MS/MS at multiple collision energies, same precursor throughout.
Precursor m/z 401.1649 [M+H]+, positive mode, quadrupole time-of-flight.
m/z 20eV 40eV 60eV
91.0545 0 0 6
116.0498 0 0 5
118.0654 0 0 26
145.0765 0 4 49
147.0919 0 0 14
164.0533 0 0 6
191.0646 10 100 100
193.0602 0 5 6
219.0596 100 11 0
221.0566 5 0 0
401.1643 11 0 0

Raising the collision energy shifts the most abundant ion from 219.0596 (C11H11N2OS+) to 191.0646 (C10H11N2S+).
FRAGMENTS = 219.0596 C11H11N2OS+; 191.0646 C10H11N2S+; 147.0919 C9H11N2+; 145.0765 C9H9N2+; 118.0654 C8H8N+
FORMULA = C20H24N4O3S
SMILES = Cc1nc(SCC(=O)N2CC(=O)NC(=O)C23CCCCC3)c(C#N)c(C)c1C
